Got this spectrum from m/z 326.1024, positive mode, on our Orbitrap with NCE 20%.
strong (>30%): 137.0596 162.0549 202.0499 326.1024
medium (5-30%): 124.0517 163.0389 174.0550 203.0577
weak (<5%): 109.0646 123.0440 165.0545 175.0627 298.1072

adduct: [M+H]+
formula: C18H15NO5
rdbe: 12
smiles: COc1ccc(OCC(=O)Nc2cc(=O)oc3ccccc23)cc1
